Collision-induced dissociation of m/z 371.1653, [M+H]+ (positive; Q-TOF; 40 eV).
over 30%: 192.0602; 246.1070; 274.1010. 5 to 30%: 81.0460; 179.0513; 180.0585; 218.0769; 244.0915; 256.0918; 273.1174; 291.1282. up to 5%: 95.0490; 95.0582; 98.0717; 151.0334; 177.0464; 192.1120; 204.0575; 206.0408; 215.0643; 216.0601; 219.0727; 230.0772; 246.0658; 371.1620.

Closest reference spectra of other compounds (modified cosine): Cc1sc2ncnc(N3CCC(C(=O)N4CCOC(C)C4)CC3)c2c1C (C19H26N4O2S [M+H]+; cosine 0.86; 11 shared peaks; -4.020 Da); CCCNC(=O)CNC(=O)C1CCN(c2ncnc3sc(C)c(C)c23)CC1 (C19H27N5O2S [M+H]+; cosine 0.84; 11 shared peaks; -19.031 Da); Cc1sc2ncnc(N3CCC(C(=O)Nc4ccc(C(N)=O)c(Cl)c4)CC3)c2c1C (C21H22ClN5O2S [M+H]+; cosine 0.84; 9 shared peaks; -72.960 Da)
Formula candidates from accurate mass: C18H28ClN2O2P (+0.9 ppm), C18H22N6OS (+1.2 ppm), C13H28FN4O3PS (-6.4 ppm), C20H22F4O2 (+6.6 ppm), C18H27FN2OS2 (+8.5 ppm); 83 CHNOPSFCl formulas within 10 ppm
Which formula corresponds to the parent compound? C18H22N6OS
Predicted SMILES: Cc1sc2ncnc(N3CCC(C(=O)NCc4c[nH]cn4)CC3)c2c1C
Identify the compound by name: 1-{5,6-dimethylthieno[2,3-d]pyrimidin-4-yl}-N-[(1H-imidazol-4-yl)methyl]piperidine-4-carboxamide
